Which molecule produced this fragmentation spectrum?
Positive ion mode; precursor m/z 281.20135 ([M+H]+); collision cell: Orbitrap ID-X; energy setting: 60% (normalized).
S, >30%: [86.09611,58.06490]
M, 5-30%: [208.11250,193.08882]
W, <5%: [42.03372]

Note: [M+H]+ assumed; M = 281.20135 - 1.0073 = 280.1941 Da.
Q: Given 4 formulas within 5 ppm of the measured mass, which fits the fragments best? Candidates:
C19H24N2 +0.4 ppm, 100%
C9H22F2N8 +1.9 ppm, 95%
C11H28N4O2S +2.8 ppm, 97%
C16H25FN2O -3.6 ppm, 92%
Consensus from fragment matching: C19H24N2 (+0.4 ppm error, RDBE 9).
Consistent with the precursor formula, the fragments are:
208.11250 C15H14N+, loss of C4H11N
193.08882 C14H11N+, loss of C5H14N
86.09611 C5H12N+, loss of C14H13N
58.06490 C3H8N+, loss of C16H17N; dimethyliminium
Pretty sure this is imipramine, C19H24N2, SMILES CN(C)CCCN1c2ccccc2CCc2ccccc21.
Which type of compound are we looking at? Benzazepines / Dibenzazepines
